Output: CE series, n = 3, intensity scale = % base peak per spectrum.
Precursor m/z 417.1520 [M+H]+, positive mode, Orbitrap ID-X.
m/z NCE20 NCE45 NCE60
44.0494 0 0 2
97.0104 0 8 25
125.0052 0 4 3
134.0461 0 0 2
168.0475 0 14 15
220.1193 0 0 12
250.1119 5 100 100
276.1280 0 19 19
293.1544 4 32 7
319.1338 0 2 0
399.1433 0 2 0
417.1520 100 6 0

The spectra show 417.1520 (C19H25N6OS2+) as the strongest signal at low energy, with 250.1119 (C11H16N5S+) taking its place at high energy.
Question: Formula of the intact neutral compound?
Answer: C19H24N6OS2
Question: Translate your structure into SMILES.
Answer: CSc1nc(N2CCCCC2)c2cnn(CCNC(=O)Cc3cccs3)c2n1
